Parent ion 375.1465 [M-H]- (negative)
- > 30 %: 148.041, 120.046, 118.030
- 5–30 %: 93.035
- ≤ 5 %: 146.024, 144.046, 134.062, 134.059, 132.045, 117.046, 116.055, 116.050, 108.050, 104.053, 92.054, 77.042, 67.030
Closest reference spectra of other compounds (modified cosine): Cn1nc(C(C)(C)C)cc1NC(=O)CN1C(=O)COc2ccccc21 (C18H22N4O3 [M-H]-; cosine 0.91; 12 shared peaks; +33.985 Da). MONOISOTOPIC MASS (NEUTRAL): 376.1535. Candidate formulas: C13H22ClFN8O2 (-0.1 ppm), C21H20N4O3 (+0.6 ppm), C15H25ClF4N2O2 (-0.8 ppm), C20H25ClN2O3 (-4.2 ppm), C13H31Cl2N4O2P (-6.4 ppm); 100 CHNOPSFCl formulas within 10 ppm. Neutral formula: C21H20N4O3. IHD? 14. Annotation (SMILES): c1cccc(CNC(=O)CN2C(=O)COc3ccccc32)c1Cn1cccn1. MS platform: Bruker timsTOF Pro 2. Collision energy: 60 eV. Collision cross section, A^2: 196.2.
